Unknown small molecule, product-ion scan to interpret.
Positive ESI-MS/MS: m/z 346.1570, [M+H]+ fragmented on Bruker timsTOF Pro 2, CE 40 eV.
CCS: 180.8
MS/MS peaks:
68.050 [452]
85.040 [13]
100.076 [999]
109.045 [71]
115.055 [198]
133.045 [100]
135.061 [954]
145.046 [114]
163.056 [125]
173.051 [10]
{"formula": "C18H20FN3O3", "smiles": "COC1CC(c2nc(C)no2)N(C(=O)CC=Cc2ccccc2F)C1"}
